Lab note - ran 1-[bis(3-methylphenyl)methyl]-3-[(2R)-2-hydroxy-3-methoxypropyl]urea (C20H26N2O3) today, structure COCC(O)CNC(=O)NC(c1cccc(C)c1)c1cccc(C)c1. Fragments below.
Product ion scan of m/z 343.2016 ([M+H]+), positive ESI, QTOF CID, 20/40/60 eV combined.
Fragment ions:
> 30 %	195.1173 [C15H15+], 165.0704, 180.0938 [C14H12+], 106.0869 [C4H12NO2+]
5–30 %	179.0860 [C14H11+]
≤ 5 %	178.0781 [C14H10+], 167.0859, 193.1017 [C15H13+], 88.0764 [C4H10NO+], 155.0857
